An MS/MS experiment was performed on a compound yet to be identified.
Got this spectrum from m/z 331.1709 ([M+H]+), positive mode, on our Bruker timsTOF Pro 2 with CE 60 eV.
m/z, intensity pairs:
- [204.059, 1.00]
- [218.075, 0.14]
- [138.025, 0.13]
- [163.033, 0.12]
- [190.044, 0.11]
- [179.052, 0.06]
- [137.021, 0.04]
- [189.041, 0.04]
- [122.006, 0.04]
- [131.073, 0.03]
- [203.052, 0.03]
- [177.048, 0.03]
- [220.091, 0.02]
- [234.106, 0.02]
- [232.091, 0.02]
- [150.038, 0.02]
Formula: C16H22N6S
Smiles: n1c(C)nc2scc(CC(C)C)c2c1NC(C)Cn1cncn1
Name: 2-methyl-5-(2-methylpropyl)-N-[1-(1H-1,2,4-triazol-1-yl)propan-2-yl]thieno[2,3-d]pyrimidin-4-amine
